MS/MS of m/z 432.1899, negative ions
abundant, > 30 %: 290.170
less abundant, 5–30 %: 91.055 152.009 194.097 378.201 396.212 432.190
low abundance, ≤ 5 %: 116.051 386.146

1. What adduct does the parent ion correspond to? [M+Cl]-
2. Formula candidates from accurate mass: C28H28FN (-0.2 ppm), C18H34F2NO4P (+2.9 ppm), C19H37ClFNO2S (-3.2 ppm), C23H31N3OS (+4.3 ppm), C16H32FN3O7 (-4.9 ppm); 27 CHNOPSFCl formulas within 5 ppm
3. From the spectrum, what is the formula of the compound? C23H31N3OS
4. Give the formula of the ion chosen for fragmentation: C23H31ClN3OS-
5. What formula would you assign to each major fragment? 396.212 C23H30N3OS-, 378.201 C23H28N3S-, 290.170 C16H24N3S-, 194.097 C14H12N-, 91.055 C7H7-
6. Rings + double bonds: 10
7. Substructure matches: alcohol, tertiary amine, benzene ring
8. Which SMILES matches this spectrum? CN(C)C1CCCCC1NC(=S)NC(c1ccccc1)C(O)c1ccccc1
9. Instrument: Orbitrap ID-X, MSn scans merged into one pseudo-MS2
10. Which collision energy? stepped or merged NCE 20/30/40/60
